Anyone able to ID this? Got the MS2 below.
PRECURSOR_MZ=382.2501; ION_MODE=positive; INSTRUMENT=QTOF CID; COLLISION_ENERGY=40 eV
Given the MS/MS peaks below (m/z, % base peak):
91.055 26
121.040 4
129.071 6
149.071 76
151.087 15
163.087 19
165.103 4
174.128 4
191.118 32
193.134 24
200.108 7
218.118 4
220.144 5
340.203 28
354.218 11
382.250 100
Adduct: [M+H]+
Precursor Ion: C23H32N3O2+
Fragments: 340.203 C20H26N3O2+, 193.134 C11H17N2O+, 191.118 C11H15N2O+, 149.071 C8H9N2O+, 91.055 C7H7+
Neutral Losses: C3H6 (propene) to 340.203
Formula: C23H31N3O2
Groups: amide, alcohol, aniline nitrogen, benzene ring, pyridine, piperidine
Name: (1-{6-[ethyl(propyl)amino]pyridine-3-carbonyl}-3-phenylpiperidin-3-yl)methanol
Smiles: CCCN(CC)c1ccc(C(=O)N2CCCC(CO)(c3ccccc3)C2)cn1
